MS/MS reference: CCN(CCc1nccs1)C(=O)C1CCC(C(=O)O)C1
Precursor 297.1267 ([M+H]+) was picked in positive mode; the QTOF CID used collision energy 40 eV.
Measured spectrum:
- short, below 5%: 141.055; 157.080; 183.060
- medium, 5-30%: 67.055; 72.045; 95.050; 113.060; 140.107; 168.102
- tall, above 30% of base peak: 100.022; 112.022
